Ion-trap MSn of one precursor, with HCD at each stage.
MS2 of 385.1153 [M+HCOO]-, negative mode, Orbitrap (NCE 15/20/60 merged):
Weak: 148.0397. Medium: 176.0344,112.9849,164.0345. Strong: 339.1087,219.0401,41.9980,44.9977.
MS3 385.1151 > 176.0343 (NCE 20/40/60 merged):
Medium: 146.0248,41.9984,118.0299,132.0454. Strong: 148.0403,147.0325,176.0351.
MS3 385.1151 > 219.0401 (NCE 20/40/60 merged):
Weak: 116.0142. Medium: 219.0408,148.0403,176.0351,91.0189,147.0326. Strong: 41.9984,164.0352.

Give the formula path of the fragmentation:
C18H17N4O6- -(C9H11N3O3)-> C9H6NO3-
FORMULA	C17H16N4O4
SMILES	c12cc(C(=O)NCc3nc(-c4cccn4CC)no3)ccc1OCO2
